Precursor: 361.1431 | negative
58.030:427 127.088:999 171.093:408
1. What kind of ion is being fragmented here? [M+Cl]-
2. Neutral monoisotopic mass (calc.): 326.1743
3. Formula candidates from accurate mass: C14H27FO7 (-1.2 ppm), C18H22N4O2 (-1.8 ppm), C12H27ClN4O4 (+5.0 ppm); 18 CHNOPSFCl formulas within 5 ppm
4. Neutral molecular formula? C18H22N4O2
5. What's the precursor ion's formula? C18H22ClN4O2-
6. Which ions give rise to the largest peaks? 171.093 C11H11N2-; 127.088 C6H11N2O-; 58.030 C2H4NO-
7. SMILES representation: CCc1cc(NC(=O)N2CCCC(C(N)=O)C2)c2ccccc2n1
8. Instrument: Orbitrap ID-X
9. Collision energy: NCE 60%
